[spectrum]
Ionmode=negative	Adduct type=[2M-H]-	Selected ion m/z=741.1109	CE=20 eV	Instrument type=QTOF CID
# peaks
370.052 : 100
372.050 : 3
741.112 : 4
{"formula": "C16H18ClNO5S"}
